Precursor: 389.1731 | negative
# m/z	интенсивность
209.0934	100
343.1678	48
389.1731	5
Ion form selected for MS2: [M+HCOO]-. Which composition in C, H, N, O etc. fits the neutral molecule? C19H24N2O4. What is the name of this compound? 3-[(3,4-dimethoxyphenyl)methyl]-1-(1-hydroxy-3-phenylpropan-2-yl)urea. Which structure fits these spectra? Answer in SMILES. COc1ccc(CNC(=O)NC(CO)Cc2ccccc2)cc1OC. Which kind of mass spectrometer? Bruker timsTOF Pro 2. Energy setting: 20 eV. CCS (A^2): 198.0.
